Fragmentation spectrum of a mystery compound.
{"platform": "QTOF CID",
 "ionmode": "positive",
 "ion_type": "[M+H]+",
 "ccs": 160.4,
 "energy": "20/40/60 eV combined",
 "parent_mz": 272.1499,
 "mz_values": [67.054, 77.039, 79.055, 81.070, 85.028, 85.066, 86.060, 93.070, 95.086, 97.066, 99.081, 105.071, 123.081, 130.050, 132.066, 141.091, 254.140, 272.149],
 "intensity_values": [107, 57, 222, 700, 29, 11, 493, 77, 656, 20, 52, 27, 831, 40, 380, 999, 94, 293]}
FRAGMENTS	141.091 C8H13O2+, 123.081 C8H11O+, 95.086 C7H11+, 86.060 C4H8NO+, 81.070 C6H9+
FORMULA	C13H21NO5
GROUPS	carboxylic acid, amide, morpholine
SMILES	CC1CCC(CCC(=O)N2CCOCC2C(=O)O)O1
